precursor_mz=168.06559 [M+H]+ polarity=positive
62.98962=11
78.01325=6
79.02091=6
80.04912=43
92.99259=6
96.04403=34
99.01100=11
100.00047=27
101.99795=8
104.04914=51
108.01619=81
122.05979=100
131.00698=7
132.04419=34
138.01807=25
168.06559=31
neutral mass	167.0582
candidate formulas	C8H9NO3 (+0.4 ppm), C6H11F2NS (+1.7 ppm)
formula	C8H9NO3
precursor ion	C8H10NO3+
neutral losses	CH2O2 (formic acid (or H2O + CO)) to 122.05979
smiles	CC(O)(C(=O)O)c1ccccn1
instrument	Orbitrap ID-X
collision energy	NCE 20/30/60 merged
